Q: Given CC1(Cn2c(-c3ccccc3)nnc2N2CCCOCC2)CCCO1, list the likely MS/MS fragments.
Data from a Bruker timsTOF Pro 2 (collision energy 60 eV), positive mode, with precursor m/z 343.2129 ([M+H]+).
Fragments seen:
{"Mz": [69.0700, 77.0386, 79.0547, 81.0701, 91.0542, 99.0808, 103.0421, 104.0502, 117.0581, 119.0609, 144.0561, 160.0759, 161.0819, 171.0677, 173.0828, 185.0831, 187.0989, 201.1132, 217.1092, 245.1395],
 "h": [2, 6, 5, 3, 3, 3, 4, 13, 5, 15, 23, 4, 3, 3, 100, 3, 31, 10, 13, 4],
 "label": ["C5H9+", "C6H5+", "C6H7+", "C6H9+", "", "C6H11O+", "", "", "", "", "C8H6N3+", "", "C8H9N4+", "C9H7N4+", "C9H9N4+", "C10H9N4+", "C10H11N4+", "C11H13N4+", "C11H13N4O+", "C13H17N4O+"]}
